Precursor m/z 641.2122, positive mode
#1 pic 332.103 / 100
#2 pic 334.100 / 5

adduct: [2M+Na]+
formula: C16H20ClNO3
precursor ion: C32H40Cl2N2NaO6+
instrument: Bruker timsTOF Pro 2
collision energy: 20 eV
ccs: 248.1
